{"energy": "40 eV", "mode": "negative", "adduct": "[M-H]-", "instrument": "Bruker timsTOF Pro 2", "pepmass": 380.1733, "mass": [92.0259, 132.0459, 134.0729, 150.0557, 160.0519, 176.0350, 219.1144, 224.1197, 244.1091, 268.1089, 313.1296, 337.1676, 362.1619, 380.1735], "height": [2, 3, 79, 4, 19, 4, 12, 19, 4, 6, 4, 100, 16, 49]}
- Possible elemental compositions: C15H26F3N5OS (-1.2 ppm), C20H23N5O3 (+1.3 ppm), C20H31NO2S2 (+2.5 ppm); 59 CHNOPSFCl formulas within 10 ppm
- Provide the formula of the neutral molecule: C20H23N5O3
- Fragment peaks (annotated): 337.1676 C19H21N4O2-; 224.1197 C14H14N3-; 134.0729 C7H8N3-
- Unsaturation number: 12
- Identify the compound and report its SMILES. Cc1ccc(NC(=O)c2cnc(C3CC3)nc2N)cc1C(=O)N1CCOCC1
- Known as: 4-amino-2-cyclopropyl-N-[4-methyl-3-(morpholine-4-carbonyl)phenyl]pyrimidine-5-carboxamide
